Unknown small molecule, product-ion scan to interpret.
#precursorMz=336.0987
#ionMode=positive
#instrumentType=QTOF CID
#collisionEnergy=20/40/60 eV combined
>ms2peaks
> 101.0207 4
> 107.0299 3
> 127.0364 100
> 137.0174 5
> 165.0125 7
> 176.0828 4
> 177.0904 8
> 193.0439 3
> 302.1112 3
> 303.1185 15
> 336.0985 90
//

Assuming [M+H]+, subtracting the adduct gives 336.0987 - 1.0073 = 335.0914 Da for the neutral.
79 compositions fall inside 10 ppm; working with C16H15F2N3OS (+3.1 ppm; RDBE 10).
Reading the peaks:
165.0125 C7H5N2OS+, loss of C9H11F2N
137.0174 C6H5N2S+, loss of C10H11F2NO
127.0364 C7H5F2+, loss of C9H11N3OS
Give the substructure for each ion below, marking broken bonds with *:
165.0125 *CC(Sc1ncccn1)C(*)=O
137.0174 *CC(*)Sc1ncccn1
127.0364 *Cc1ccc(F)cc1F
The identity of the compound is O=C1C(Sc2ncccn2)CCCN1Cc1ccc(F)cc1F, formula C16H15F2N3OS.
Stereochemistry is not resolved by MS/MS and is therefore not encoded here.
